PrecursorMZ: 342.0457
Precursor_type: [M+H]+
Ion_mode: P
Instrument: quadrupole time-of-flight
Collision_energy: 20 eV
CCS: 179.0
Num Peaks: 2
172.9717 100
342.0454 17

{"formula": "C13H16BrN3O3", "fragments": "172.9717 C5H6BrN2+", "smiles": "O=C(Nc1ccncc1Br)NC1CCC(C(=O)O)CC1"}
